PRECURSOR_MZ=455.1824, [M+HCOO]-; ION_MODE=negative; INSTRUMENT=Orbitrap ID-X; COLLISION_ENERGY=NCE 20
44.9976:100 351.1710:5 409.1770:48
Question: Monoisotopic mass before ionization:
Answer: 410.1842
Question: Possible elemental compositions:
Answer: C23H26N2O5 (+0.1 ppm), C22H32FO2PS (-0.7 ppm), C14H28F2N8S2 (-1.1 ppm), C11H26F4N8O2S (+1.6 ppm); 63 CHNOPSFCl formulas within 5 ppm
Question: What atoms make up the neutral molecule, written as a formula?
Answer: C23H26N2O5
Question: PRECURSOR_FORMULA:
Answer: C24H27N2O7-
Question: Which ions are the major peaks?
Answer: 409.1770 C23H25N2O5-, 351.1710 C21H23N2O3-, 44.9976 CHO2-
Question: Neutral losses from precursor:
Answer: CH2O2 (formic acid from the adduct) to 409.1770
Question: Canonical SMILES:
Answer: CC(C)c1ccc(OCC(=O)NCC2CC(=O)N(c3ccc4c(c3)OCO4)C2)cc1
